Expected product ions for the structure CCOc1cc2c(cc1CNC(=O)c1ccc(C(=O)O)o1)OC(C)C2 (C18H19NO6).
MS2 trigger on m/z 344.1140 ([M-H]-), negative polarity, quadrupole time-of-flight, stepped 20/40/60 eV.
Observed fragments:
[81.0208, 4%; 109.0161, 49%; 110.0241, 7% <C5H4NO2->; 176.0737, 3%; 244.0954, 2% <C14H14NO3->; 254.0802, 6% <C15H12NO3->; 271.0845, 21% <C15H13NO4->; 300.1237, 100% <C17H18NO4->]
